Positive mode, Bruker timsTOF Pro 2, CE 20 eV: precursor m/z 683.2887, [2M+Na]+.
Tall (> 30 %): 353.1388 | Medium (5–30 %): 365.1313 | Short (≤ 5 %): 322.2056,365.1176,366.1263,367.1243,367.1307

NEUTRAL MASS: 330.1492
FORMULA: C17H19FN4O2
FRAGMENTS: 353.1388 C17H19FN4NaO2+
